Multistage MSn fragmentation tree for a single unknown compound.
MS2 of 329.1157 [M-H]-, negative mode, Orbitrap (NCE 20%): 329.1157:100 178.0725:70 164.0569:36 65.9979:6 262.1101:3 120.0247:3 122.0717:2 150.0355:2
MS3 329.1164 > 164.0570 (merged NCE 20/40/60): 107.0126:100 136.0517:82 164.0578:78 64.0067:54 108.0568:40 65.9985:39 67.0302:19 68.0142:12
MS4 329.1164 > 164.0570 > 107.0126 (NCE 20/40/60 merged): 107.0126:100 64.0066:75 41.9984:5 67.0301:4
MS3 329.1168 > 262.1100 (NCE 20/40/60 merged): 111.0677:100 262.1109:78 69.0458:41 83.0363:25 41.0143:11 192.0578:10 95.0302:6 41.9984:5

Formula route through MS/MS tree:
C15H14FN6O2- -(C9H8FNO)-> C6H6N5O-
{"formula": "C15H15FN6O2", "smiles": "CCn1nnc2c(=O)n(CC(=O)NCc3ccc(F)cc3)cnc21"}
